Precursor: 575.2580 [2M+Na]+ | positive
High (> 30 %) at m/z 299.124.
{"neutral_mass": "276.1335", "formula": "C12H16N6O2", "instrument": "Bruker timsTOF Pro 2", "collision_energy": "40 eV", "ccs": "226.3"}
